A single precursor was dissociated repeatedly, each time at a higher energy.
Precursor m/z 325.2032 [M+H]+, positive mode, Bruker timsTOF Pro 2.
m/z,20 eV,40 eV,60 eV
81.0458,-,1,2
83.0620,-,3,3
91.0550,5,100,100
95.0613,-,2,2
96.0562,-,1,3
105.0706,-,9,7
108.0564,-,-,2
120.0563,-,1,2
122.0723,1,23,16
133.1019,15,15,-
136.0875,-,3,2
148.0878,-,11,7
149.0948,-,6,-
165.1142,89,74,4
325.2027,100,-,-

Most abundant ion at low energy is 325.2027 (C19H25N4O+); at high energy it is 91.0550 (C7H7+).
FRAGMENTS: 165.1142 C8H13N4+, 148.0878 C8H10N3+, 133.1019 C10H13+, 122.0723 C6H8N3+, 91.0550 C7H7+
FORMULA: C19H24N4O
SMILES: c1cccc(C(C(=O)N2CCN(c3cccnn3)CC2)C(C)C)c1
